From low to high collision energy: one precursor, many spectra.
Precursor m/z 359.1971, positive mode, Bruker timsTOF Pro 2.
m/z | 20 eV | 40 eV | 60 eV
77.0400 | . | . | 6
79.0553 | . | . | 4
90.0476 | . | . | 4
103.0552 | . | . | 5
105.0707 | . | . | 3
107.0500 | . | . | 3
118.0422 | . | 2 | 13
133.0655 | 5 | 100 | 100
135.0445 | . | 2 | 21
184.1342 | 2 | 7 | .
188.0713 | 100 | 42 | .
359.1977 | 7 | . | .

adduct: [M+H]+
formula: C20H26N2O4
smiles: COc1ccc(-c2cnc(CN3CCOCC4(CCOCC4)C3)o2)cc1
name: 11-{[5-(4-methoxyphenyl)-1,3-oxazol-2-yl]methyl}-3,8-dioxa-11-azaspiro[5.6]dodecane
